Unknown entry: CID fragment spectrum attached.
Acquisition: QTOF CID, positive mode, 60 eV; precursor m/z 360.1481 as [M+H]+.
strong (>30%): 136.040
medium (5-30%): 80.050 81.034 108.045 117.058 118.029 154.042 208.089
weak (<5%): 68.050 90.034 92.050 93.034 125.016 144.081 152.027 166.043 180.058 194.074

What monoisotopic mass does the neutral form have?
359.1401
What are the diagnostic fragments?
125.016 = chlorobenzyl
Molecular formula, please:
C19H22ClN3O2
SMILES:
Cc1cc(=O)[nH]cc1C(=O)NCC1CCN(c2cc(Cl)ccc2C)C1
